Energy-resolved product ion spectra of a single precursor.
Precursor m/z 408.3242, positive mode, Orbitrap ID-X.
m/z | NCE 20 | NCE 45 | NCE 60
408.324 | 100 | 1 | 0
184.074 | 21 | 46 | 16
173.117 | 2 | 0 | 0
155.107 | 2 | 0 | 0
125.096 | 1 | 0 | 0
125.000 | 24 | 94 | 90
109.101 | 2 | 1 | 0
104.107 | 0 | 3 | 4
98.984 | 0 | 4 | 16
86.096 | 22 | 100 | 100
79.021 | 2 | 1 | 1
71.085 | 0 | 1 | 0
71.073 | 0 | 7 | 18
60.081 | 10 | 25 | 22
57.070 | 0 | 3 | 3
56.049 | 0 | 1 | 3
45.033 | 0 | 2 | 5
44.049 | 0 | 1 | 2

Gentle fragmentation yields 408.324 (C21H47NO4P+) as the main ion, while stronger fragmentation makes 86.096 (C5H12N+) the main ion.
adduct: [M]+
fragments: 184.074 C5H15NO4P+; 125.000 C2H6O4P+; 98.984 H4O4P+; 86.096 C5H12N+; 71.073 C4H9N+; 60.081 C3H10N+
formula: C21H47NO4P+
np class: Fatty acids; Glycerophospholipids
smiles: CCCCCCCCCCCCCCCCOP(=O)(O)OCC[N+](C)(C)C
name: Miltefosine
reported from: Xenorhabdus nematophila, Carica papaya
